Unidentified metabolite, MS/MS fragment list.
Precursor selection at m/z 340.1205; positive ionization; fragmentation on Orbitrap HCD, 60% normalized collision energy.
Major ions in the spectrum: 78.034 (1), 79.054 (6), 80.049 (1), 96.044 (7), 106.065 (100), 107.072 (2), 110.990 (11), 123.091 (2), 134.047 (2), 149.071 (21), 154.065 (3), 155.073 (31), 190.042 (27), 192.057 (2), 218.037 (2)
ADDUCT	[M+H]+
FORMULA	C19H18ClN3O
SMILES	CC(NC(=O)Cc1cccn1-c1cccc(Cl)c1)c1cccnc1
